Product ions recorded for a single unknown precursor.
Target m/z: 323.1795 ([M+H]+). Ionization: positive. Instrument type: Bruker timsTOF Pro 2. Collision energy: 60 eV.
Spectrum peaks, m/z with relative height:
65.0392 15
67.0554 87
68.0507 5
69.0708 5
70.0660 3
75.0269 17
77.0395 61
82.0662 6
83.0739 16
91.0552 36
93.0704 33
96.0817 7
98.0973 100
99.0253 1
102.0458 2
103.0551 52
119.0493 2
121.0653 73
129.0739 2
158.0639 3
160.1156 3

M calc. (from [M+H]+): 323.1795 - 1.0073 = 322.1722 Da
There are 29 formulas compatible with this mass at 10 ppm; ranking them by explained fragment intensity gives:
C17H26N2O2S +2.2 ppm, 81%
C10H23FN8OS +7.0 ppm, 81%
C12H21F3N6O -2.1 ppm, 77%
C17H23FN2O3 +9.2 ppm, 77%
C14H22N6O3 -9.7 ppm, 77%
Equal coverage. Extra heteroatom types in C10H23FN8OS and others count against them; C17H26N2O2S stands (+2.2 ppm, RDBE 6).
Taking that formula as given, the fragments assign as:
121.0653 C8H9O+, loss of C9H18N2OS
103.0551 C8H7+, loss of C9H20N2O2S
98.0973 C6H12N+, loss of C11H15NO2S
77.0395 C6H5+, loss of C11H22N2O2S; phenyl
67.0554 C5H7+, loss of C12H20N2O2S
Our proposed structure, CCSC1CCC(N(C)C(=O)NCCc2ccc(O)cc2)C1, matches the formula C17H26N2O2S.
